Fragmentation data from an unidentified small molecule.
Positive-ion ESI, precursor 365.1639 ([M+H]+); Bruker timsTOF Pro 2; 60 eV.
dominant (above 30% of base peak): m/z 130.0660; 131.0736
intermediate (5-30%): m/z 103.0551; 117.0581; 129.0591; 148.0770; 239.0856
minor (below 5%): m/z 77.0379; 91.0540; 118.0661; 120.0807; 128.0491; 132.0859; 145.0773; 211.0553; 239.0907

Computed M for [M+H]+: 365.1639 - 1.0073 = 364.1566
10 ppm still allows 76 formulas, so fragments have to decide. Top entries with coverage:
C17H24N4O3S -0.8 ppm, 99%
C15H18F2N8O -1.5 ppm, 100%
C11H25N8O2PS +2.0 ppm, 100%
C10H21FN10O2S +3.4 ppm, 99%
The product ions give C17H24N4O3S and C15H18F2N8O the same support; formula: C17H24N4O3S (-0.8 ppm, RDBE 8).
Fragment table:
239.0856 C11H15N2O2S+, loss of C6H10N2O
131.0736 C9H9N+, loss of C8H16N3O3S
130.0660 C9H8N+, loss of C8H17N3O3S
117.0581 C8H7N+, loss of C9H18N3O3S
103.0551 C8H7+, loss of C9H18N4O3S
Interpreted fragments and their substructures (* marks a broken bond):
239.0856 *CN1CCc2ccc(S(=O)(=O)NCC)cc21
131.0736 *CN1CCc2ccc(*)cc21
130.0660 *CN1CCc2ccc(*)cc21
117.0581 *c1ccc2c(c1)N(*)CC2
Identified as CCCCc1noc(CN2CCc3ccc(S(=O)(=O)NCC)cc32)n1 (molecular formula C17H24N4O3S).
